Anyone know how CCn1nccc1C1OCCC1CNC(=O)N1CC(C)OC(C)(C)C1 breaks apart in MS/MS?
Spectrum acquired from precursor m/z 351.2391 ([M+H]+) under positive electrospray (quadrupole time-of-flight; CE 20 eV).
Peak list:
intense: 167.1187 [C9H15N2O+]; 179.1187 [C10H15N2O+]. moderate: 351.2400 [C18H31N4O3+]; 156.1025 [C8H14NO2+]; 185.1292 [C9H17N2O2+]. faint: 255.1707 [C13H23N2O3+]; 130.1237 [C7H16NO+]; 173.1292 [C8H17N2O2+].
CCS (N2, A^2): 188.6
